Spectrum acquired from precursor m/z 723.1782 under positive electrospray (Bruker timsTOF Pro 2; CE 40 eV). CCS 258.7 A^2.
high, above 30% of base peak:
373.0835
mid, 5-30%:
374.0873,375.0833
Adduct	[2M+Na]+
Neutral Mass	350.0936
Formula	C16H18N2O5S
Rdbe	9
